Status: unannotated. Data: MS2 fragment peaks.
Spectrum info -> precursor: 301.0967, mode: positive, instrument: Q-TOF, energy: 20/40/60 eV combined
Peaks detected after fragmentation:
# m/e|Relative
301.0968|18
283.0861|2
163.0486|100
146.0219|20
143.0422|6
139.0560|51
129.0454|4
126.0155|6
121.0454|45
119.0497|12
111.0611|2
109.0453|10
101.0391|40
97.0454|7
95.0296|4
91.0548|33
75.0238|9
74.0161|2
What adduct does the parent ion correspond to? [M+H]+. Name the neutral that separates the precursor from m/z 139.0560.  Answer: C6H5F3N2. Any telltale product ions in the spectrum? 109.0453 = fluorobenzyl. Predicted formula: C14H12F4N2O. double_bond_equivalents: 8. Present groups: alcohol, benzene ring, pyridine, trifluoromethyl, aryl fluoride. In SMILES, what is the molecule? OCC(Nc1ccc(C(F)(F)F)cn1)c1cccc(F)c1. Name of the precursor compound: 2-(3-fluorophenyl)-2-{[5-(trifluoromethyl)pyridin-2-yl]amino}ethan-1-ol.
